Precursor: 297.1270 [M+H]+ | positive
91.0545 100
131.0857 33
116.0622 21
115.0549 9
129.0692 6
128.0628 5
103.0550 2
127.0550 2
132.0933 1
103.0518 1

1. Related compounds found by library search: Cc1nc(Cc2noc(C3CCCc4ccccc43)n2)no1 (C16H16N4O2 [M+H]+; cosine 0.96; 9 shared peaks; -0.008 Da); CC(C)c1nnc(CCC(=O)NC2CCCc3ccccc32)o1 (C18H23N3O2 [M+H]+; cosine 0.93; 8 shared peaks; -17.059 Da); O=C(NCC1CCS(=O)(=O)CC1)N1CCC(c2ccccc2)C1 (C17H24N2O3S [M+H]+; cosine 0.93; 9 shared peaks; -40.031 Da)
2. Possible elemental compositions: C14H20N2O3S (+0.9 ppm), C22H16O (-1.3 ppm), C12H22FO5P (+2.8 ppm), C13H23Cl2FN2 (-8.5 ppm); 35 CHNOPSFCl formulas within 10 ppm
3. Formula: C14H20N2O3S
4. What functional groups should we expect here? amide; sulfonamide; benzene ring
5. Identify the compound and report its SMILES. CC(NS(C)(=O)=O)C(=O)NC1c2ccccc2CC1C
6. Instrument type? Bruker timsTOF Pro 2
7. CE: 60 eV
8. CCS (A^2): 167.0
